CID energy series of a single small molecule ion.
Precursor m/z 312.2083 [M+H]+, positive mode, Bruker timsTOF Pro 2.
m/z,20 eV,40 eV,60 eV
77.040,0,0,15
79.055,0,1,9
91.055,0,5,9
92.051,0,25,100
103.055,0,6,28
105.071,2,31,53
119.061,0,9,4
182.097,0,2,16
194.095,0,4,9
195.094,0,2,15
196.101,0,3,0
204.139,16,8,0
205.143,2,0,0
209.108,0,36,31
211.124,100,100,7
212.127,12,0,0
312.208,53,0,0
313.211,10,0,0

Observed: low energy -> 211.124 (C14H15N2+) base peak; high energy -> 92.051 (C6H6N+) base peak.
- What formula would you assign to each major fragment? 211.124 C14H15N2+; 209.108 C14H13N2+; 204.139 C13H18NO+; 195.094 C13H11N2+; 182.097 C13H12N+; 105.071 C8H9+; 103.055 C8H7+; 92.051 C6H6N+
- Provide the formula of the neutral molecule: C19H25N3O
- Give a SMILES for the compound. N(Cc1ccccc1CN1CCCC1CO)c1cc(C)ccn1
